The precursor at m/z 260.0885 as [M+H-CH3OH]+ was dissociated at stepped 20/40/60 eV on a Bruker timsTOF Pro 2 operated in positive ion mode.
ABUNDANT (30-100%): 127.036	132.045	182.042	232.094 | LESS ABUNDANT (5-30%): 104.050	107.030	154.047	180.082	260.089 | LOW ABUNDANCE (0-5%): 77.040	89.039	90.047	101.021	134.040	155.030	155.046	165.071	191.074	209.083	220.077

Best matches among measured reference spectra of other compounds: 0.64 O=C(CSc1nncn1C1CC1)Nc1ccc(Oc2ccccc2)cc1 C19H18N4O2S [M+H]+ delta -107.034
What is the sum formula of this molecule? C16H15F2NO2
Neutral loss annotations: CO (carbon monoxide) to 232.094, C6H6 (benzene) to 182.042
Annotation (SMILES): C(=O)(Nc1cccc(C(F)F)c1)C(OC)c1ccccc1
